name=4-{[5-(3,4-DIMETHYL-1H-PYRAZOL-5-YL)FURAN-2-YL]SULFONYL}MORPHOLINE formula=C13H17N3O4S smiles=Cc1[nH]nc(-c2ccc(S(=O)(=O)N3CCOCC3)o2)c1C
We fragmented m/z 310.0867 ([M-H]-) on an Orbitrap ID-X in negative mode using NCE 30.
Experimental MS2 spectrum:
#mz	RelativeIntensity
63.9623	0.03
64.9701	0.07
119.0616	0.03
131.0615	0.07
150.0231	1.00
159.0565	0.34
176.0594	0.07
310.0874	0.03
